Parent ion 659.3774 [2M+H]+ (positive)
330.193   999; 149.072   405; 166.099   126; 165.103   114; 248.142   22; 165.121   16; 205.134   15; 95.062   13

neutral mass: 329.1852
formula: C17H23N5O2
precursor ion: C34H47N10O4+
fragments: 330.193 C17H24N5O2+; 166.099 C8H12N3O+; 149.072 C8H9N2O+
smiles: CN(C)c1ccc(C(=O)NC2CCCOC2c2cnn(C)c2)cn1
instrument: Bruker timsTOF Pro 2
collision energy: stepped 20/40/60 eV
ccs: 248.7
